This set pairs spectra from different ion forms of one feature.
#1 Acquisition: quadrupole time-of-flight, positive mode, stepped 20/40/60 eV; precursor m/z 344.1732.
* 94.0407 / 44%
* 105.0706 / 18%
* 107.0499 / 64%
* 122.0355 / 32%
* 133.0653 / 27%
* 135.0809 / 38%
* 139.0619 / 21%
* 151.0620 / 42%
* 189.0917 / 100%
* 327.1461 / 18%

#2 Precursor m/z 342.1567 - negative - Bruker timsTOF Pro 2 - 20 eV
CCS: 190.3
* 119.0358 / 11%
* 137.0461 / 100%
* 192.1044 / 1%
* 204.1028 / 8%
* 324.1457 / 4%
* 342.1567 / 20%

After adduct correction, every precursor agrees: 343.1659 from 344.1732 as [M+H]+, 343.1640 from 342.1567 as [M-H]-.
FORMULA: C17H21N5O3
FRAGMENTS: from the [M+H]+ precursor, 189.0917 C12H13O2+; 151.0620 C6H7N4O+; 135.0809 C9H11O+; 107.0499 C7H7O+; 94.0407 C4H4N3+
SMILES: C(c1ccc(OCC)cc1)C(CNC(=O)c1nccnc1N)C(N)=O
